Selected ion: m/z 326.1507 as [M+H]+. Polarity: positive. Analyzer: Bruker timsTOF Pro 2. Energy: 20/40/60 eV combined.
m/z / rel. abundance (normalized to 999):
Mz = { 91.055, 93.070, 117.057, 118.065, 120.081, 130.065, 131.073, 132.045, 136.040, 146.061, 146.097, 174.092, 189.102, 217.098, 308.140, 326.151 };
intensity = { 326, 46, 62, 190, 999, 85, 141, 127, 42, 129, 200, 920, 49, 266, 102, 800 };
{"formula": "C18H19N3O3", "smiles": "Cc1ccc(N2CCC(NC(=O)c3cc(C4CC4)on3)C2=O)cc1", "name": "5-cyclopropyl-N-[1-(4-methylphenyl)-2-oxopyrrolidin-3-yl]-1,2-oxazole-3-carboxamide"}
